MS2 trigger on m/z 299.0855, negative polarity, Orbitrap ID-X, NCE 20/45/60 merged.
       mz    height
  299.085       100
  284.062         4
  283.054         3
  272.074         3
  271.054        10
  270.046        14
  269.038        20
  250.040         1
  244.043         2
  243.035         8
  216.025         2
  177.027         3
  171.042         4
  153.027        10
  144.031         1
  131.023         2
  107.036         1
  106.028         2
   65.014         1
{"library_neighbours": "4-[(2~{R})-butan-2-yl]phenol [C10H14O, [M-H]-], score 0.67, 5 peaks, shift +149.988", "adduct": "[M-H]-", "formula": "C14H10F2N6", "class": "Purines and purine derivatives", "groups": "aniline nitrogen; nitrile; benzene ring; imidazole; pyrimidine; aryl fluoride", "smiles": "CCn1cnc2c(Nc3cc(F)cc(F)c3)nc(C#N)nc21", "name": "Cruzain-IN-1"}
